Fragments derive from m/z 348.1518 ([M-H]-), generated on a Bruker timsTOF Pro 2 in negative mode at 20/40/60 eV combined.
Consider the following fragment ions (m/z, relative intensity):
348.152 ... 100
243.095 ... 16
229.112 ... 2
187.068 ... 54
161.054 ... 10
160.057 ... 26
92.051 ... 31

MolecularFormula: C21H20FN3O. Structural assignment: O=C(Nc1ccccc1)C1CCCN(c2ccc3ccc(F)cc3n2)C1. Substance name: 1-(7-fluoroquinolin-2-yl)-N-phenylpiperidine-3-carboxamide.
